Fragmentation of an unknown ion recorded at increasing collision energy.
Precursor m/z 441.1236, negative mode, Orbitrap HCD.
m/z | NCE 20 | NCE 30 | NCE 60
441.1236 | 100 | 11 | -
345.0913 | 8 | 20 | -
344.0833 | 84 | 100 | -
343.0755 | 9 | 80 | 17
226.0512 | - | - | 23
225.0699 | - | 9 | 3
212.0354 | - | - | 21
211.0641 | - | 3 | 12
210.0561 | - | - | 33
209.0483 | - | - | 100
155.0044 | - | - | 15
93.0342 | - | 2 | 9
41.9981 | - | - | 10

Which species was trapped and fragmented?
[M-H]-
Major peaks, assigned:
345.0913 C17H17N2O4S-, 344.0833 C17H16N2O4S-, 343.0755 C17H15N2O4S-, 210.0561 C13H8NO2-, 41.9981 CNO-
Formula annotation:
C21H22N4O5S
Top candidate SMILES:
C1CC1N(C)S(=O)(=O)c1ccc(NC(=O)c2ccc(OCc3noc(C)n3)cc2)cc1
